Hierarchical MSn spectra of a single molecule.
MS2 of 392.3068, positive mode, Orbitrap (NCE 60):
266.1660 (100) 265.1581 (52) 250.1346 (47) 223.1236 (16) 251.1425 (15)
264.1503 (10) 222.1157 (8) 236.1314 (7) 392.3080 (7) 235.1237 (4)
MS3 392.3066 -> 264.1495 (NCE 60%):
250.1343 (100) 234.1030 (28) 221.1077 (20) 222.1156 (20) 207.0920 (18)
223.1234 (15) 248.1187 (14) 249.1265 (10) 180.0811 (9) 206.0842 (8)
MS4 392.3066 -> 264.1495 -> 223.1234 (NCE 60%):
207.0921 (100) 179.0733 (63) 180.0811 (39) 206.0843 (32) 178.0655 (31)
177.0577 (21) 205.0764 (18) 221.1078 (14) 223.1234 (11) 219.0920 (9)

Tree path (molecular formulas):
C26H38N3+ -(C9H20)-> C17H18N3+ -(C2H3N)-> C15H15N2+
ADDUCT: [M]+
FORMULA: C26H38N3+
CLASS: Organoheterocyclic compounds > Quinolines and derivatives > Benzoquinolines
SMILES: c1c2ccc(N(C)C)cc2[n+](CCCCCCCCC)c2cc(N(C)C)ccc12
